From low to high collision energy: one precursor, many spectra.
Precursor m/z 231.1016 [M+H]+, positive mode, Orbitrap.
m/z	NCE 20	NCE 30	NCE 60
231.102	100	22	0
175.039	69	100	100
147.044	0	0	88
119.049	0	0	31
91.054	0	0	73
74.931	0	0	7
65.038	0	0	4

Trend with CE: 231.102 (C14H15O3+) dominant early, 175.039 (C10H7O3+) dominant late.
Q: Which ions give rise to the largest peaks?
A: 175.039 C10H7O3+; 147.044 C9H7O2+; 119.049 C8H7O+; 91.054 C7H7+
Q: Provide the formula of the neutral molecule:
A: C14H14O3
Q: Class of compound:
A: Coumarins and derivatives
Q: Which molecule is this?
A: Dihydroseselin
Q: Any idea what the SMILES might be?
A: CC1(C)CCc2c(ccc3ccc(=O)oc23)O1
